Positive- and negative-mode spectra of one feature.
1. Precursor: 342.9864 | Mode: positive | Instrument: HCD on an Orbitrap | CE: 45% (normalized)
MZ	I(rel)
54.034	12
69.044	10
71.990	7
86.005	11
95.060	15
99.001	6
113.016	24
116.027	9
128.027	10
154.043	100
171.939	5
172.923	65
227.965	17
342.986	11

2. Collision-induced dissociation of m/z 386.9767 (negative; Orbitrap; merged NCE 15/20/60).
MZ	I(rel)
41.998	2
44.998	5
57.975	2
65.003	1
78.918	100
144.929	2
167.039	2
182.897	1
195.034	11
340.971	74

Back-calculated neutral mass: 341.9791 from 342.9864 as [M+H]+; 341.9785 from 386.9767 as [M+HCOO]-.
What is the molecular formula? C11H11BrN4O2S. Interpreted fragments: from the [M+H]+ precursor, 227.965 C8H7BrNO2+; 172.923 C5H2BrO2+; 154.043 C6H8N3S+; 113.016 C4H5N2S+; 54.034 C3H4N+. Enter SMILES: Cc1nnc(N2CC(NC(=O)c3ccc(Br)o3)C2)s1.
